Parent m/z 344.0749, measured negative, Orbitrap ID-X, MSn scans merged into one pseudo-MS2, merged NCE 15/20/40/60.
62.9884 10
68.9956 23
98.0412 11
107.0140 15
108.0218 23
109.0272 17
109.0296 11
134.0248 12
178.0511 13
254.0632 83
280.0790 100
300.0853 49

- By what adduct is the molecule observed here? [M-H]-
- Formula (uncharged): C15H14F3NO5
- Formula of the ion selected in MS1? C15H13F3NO5-
- Major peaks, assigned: 300.0853 C14H13F3NO3-, 280.0790 C14H12F2NO3-, 254.0632 C12H10F2NO3-, 108.0218 C6H4O2-, 68.9956 CF3-
- Putative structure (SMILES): O=C(c1ccc2c(c1)OCCO2)N1CCC(C(=O)O)(C(F)(F)F)C1
